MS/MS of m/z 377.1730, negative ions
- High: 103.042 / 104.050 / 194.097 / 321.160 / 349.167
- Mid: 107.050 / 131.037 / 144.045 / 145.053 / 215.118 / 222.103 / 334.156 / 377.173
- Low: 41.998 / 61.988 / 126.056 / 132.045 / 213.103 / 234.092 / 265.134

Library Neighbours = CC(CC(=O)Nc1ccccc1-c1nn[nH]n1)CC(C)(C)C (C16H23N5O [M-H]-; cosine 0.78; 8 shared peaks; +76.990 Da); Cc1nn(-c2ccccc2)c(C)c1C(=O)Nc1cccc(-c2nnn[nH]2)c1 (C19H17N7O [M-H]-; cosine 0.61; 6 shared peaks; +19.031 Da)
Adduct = [M-H]-
Neutral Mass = 378.1804
Candidate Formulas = C20H22N6O2 (-0.4 ppm), C17H31O7P (-1.2 ppm), C14H28Cl2N8 (-3.0 ppm), C17H28F6S (-3.5 ppm); 41 CHNOPSFCl formulas within 5 ppm
Formula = C20H22N6O2
Name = 2-[3-(benzyloxy)pyrrolidin-1-yl]-N-[3-(2H-1,2,3,4-tetrazol-5-yl)phenyl]acetamide
Smiles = O=C(CN1CCC(OCc2ccccc2)C1)Nc1cccc(-c2nn[nH]n2)c1
Instrument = Orbitrap ID-X
Collision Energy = NCE 30
